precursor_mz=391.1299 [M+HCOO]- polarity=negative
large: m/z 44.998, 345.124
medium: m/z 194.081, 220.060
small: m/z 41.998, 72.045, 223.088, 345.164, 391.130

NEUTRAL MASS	346.1329
FORMULA	C18H19FN2O4
SMILES	CC(O)(CNC(=O)NCc1ccc(F)cc1)c1ccc2c(c1)OCO2
INSTRUMENT	Orbitrap ID-X
COLLISION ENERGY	NCE 20
